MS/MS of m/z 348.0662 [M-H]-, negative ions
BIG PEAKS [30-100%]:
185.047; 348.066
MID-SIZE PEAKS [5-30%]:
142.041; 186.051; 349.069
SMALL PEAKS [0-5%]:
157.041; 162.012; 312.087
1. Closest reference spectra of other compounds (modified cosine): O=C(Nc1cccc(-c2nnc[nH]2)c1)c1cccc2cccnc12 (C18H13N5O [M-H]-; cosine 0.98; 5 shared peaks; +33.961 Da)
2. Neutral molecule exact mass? 349.0730
3. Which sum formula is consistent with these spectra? C18H12ClN5O
4. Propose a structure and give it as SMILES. n1c[nH]c(-c2cccc(NC(=O)c3ccc(Cl)c4cccnc34)c2)n1
5. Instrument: Bruker timsTOF Pro 2
6. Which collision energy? 20/40/60 eV combined
7. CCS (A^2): 189.1
